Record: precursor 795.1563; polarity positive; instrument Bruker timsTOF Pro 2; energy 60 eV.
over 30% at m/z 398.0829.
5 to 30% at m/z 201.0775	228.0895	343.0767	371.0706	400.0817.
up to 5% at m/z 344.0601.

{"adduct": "[2M+H]+", "formula": "C19H13ClFN5O2", "smiles": "n1(-c2ccc(NC(=O)Cc3c(F)cccc3Cl)cc2)ncc2c(=O)[nH]cnc21"}
